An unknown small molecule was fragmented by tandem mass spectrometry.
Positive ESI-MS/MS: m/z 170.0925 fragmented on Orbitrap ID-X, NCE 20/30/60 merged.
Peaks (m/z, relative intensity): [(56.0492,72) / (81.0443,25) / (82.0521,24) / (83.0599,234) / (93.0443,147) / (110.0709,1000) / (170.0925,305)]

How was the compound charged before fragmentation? [M+H]+
Formula: C7H11N3O2
Compound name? Histidine methyl ester
SMILES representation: COC(=O)C(N)Cc1cnc[nH]1
